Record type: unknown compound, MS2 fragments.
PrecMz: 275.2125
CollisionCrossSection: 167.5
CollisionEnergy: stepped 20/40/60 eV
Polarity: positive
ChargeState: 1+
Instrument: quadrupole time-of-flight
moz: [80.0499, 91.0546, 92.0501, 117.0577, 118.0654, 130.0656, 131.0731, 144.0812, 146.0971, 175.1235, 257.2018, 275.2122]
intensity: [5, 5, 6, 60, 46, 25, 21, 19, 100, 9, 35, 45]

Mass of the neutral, [M+H]+ basis: 275.2125 - 1.0073 = 274.2052 Da
The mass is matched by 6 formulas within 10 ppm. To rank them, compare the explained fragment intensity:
C17H26N2O +2.6 ppm, 100%
C10H23FN8 +8.2 ppm, 29%
C14H27FN2O2 -1.6 ppm, 0%
C15H31O2P -3.4 ppm, 0%
C16H31ClO -4.1 ppm, 0%
m/z 257.2018 unexplained by C10H23FN8; explained by C17H26N2O as C17H25N2+.
Result: C17H26N2O explains the most MS/MS signal at +2.6 ppm, RDBE 6.
Consistent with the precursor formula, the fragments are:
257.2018 C17H25N2+, loss of water (H2O)
146.0971 C10H12N+, loss of C7H15NO
130.0656 C9H8N+, loss of C8H19NO
118.0654 C8H8N+, loss of C9H19NO
117.0577 C8H7N+, loss of C9H20NO
Which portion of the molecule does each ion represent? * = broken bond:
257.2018 *C1(CNC(c2ccccn2)C2CCC2)CCCC1C
146.0971 *C(c1ccccn1)C1CCC1
The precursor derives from 1-({[cyclobutyl(pyridin-2-yl)methyl]amino}methyl)-2-methylcyclopentan-1-ol (C17H26N2O), SMILES C1CCC(C)C1(O)CNC(c1ccccn1)C1CCC1.
No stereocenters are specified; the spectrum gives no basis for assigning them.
